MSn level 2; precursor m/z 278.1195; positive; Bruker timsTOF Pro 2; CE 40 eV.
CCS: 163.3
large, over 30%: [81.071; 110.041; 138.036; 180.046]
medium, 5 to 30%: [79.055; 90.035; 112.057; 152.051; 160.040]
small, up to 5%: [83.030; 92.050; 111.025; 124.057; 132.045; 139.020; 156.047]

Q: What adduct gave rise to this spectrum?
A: [M+H-H2O]+
Q: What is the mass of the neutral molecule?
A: 295.1220
Q: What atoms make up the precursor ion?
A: C15H17FNO3+
Q: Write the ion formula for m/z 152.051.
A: C8H7FNO+
Q: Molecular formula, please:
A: C15H18FNO4
Q: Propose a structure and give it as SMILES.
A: CC(=O)Nc1cc(C(=O)OCC2(O)CCCC2)ccc1F
